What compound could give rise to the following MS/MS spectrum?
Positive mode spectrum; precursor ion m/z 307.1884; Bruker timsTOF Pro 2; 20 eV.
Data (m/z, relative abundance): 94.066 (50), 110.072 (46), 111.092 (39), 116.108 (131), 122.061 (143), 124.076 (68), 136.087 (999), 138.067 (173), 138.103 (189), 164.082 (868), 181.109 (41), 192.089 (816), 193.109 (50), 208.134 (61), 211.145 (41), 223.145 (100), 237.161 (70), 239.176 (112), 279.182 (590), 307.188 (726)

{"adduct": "[M+H]+", "neutral_mass": "306.1804", "precursor_ion": "C14H23N6O2+", "fragments": "239.176 C13H23N2O2+, 223.145 C12H19N2O2+, 192.089 C8H10N5O+, 122.061 C7H8NO+, 116.108 C6H14NO+", "formula": "C14H22N6O2", "rdbe": "7", "groups": "amide; aniline nitrogen", "smiles": "CC1=C(C(=O)NCC2CCCOC2)C(C)n2nnnc2N1C"}
